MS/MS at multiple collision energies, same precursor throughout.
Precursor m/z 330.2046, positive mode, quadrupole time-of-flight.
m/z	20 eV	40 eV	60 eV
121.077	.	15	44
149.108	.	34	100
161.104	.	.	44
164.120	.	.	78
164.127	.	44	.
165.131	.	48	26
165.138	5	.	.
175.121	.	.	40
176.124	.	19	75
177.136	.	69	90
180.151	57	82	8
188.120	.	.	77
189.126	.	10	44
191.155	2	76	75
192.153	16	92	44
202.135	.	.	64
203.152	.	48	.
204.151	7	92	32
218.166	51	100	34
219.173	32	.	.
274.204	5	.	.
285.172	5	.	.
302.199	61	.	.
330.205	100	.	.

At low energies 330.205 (C16H24N7O+) dominates the spectrum; 149.108 (C9H13N2+) does so at high energies.
Name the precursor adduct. [M+H]+. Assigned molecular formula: C16H23N7O. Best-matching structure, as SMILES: CC(C)c1cc(N2CC(n3cc(C(N)=O)nn3)C2)nc(C(C)C)n1.
